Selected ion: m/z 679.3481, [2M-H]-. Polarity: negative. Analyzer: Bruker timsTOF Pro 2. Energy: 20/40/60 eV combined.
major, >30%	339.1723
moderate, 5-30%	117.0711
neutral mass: 340.1787
formula: C20H24N2O3
groups: carboxylic acid, amide, benzene ring, pyrrolidine
smiles: CCn1c(C)cc(C(=O)N2CC(C(=O)O)C(c3ccccc3)C2)c1C
